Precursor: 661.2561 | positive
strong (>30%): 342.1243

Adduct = [2M+Na]+
Neutral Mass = 319.1332
Formula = C16H18FN3O3
Instrument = Bruker timsTOF Pro 2
Collision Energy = stepped 20/40/60 eV
Ccs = 233.8
